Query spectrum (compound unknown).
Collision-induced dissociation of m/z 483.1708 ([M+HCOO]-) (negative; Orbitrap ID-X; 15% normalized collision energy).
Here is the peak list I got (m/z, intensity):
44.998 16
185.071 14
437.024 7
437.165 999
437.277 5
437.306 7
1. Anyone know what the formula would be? C23H26N4O3S
2. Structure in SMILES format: CCn1c(C(=O)NCCc2c[nH]c3ccccc23)cc2cc(S(=O)(=O)N(C)C)ccc21
3. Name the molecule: 5-(DIMETHYLSULFAMOYL)-1-ETHYL-N-[2-(1H-INDOL-3-YL)ETHYL]-1H-INDOLE-2-CARBOXAMIDE
